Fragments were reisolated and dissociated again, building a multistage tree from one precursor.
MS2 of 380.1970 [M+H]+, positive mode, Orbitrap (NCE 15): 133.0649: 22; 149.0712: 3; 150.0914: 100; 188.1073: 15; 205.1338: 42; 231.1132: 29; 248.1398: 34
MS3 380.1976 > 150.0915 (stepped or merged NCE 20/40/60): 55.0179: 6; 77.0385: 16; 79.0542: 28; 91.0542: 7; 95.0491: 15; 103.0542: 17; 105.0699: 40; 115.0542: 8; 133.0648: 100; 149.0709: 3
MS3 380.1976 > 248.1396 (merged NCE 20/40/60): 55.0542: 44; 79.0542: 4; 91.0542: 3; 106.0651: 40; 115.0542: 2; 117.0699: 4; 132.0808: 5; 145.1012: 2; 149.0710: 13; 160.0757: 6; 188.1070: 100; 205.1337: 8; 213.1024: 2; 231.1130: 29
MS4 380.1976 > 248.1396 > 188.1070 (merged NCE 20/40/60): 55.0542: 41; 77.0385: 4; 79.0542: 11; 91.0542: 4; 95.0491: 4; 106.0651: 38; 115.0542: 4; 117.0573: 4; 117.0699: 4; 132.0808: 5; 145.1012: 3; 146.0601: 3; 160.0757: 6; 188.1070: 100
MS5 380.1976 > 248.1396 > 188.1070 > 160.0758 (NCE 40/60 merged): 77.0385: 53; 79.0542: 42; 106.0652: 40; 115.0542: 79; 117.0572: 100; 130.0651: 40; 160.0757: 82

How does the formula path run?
C22H26N3O3+ -(C13H14N2O2)-> C9H12NO+
C22H26N3O3+ -(C9H8O)-> C13H18N3O2+ -(CH4N2O)-> C12H14NO+ -(C2H4)-> C10H10NO+
formula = C22H25N3O3
name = N-[3-({[(2-hydroxy-2,3-dihydro-1H-inden-1-yl)carbamoyl]amino}methyl)phenyl]cyclobutanecarboxamide
smiles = O=C(NCc1cccc(NC(=O)C2CCC2)c1)NC1c2ccccc2CC1O
